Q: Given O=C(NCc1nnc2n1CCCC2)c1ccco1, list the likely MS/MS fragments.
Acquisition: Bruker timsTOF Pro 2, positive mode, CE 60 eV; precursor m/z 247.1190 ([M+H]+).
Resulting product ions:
80.0497	3
82.0405	5
82.0654	9
83.0477	5
93.0577	10
95.0130	100
96.0557	3
124.0874	13
136.0877	18
